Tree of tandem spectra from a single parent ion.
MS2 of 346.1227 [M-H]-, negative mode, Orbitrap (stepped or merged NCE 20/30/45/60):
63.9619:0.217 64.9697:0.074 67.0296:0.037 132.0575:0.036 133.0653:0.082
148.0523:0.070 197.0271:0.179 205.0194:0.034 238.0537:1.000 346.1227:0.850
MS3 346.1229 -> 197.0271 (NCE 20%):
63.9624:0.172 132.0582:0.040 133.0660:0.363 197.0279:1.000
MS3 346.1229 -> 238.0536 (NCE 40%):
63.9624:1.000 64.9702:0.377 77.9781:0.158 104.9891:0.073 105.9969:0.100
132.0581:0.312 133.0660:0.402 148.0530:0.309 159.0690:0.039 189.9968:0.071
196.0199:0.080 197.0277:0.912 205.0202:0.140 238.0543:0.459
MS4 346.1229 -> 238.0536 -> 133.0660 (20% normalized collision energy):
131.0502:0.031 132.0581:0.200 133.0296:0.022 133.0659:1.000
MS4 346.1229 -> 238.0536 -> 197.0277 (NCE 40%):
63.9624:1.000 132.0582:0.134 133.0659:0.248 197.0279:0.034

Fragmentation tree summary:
C17H20N3O3S- -(C8H11N3)-> C9H9O3S-
C17H20N3O3S- -(C6H8N2)-> C11H12NO3S- -(C2H3NO2S)-> C9H9O-
C17H20N3O3S- -(C6H8N2)-> C11H12NO3S- -(C2H3N)-> C9H9O3S-
Elemental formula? C17H21N3O3S
Top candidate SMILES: CC1Cc2cc(S(=O)(=O)NC3CC(Cn4cccn4)C3)ccc2O1
